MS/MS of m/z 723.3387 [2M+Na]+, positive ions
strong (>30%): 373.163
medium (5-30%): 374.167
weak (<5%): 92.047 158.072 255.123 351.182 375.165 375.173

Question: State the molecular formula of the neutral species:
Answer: C20H22N4O2
Question: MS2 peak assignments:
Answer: 373.163 C20H22N4NaO2+
Question: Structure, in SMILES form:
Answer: CCOc1ccc(C2CCCN2C(=O)Cn2nnc3ccccc32)cc1
Question: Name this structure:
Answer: 2-(1H-1,2,3-benzotriazol-1-yl)-1-[2-(4-ethoxyphenyl)pyrrolidin-1-yl]ethan-1-one
Question: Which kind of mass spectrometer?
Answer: Bruker timsTOF Pro 2
Question: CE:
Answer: 60 eV
Question: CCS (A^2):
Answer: 267.4
